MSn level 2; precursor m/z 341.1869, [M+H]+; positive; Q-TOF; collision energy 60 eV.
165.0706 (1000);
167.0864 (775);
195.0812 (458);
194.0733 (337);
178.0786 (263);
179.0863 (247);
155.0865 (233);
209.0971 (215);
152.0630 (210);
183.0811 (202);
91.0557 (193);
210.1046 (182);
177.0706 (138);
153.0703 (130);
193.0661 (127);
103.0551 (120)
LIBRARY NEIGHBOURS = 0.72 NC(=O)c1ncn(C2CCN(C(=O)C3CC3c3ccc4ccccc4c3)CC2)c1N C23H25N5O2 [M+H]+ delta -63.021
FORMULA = C20H24N2O3
SMILES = COc1ccc(CC(NC(=O)N2CCC2)c2ccccc2)cc1OC
NAME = N-[2-(3,4-dimethoxyphenyl)-1-phenylethyl]azetidine-1-carboxamide
